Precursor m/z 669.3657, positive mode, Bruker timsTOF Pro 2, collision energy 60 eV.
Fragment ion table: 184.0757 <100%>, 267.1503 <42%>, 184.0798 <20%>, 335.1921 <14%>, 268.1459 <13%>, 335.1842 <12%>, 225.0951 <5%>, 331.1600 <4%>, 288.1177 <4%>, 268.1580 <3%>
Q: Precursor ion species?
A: [2M+H]+
Q: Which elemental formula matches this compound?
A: C20H22N4O
Q: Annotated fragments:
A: 335.1842 C20H23N4O+; 267.1503 C17H19N2O+; 184.0757 C12H10NO+
Q: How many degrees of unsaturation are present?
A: 12
Q: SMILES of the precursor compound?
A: Cc1ccc2nc(C)cc(C(=O)N3CCCC(n4ccnc4)C3)c2c1
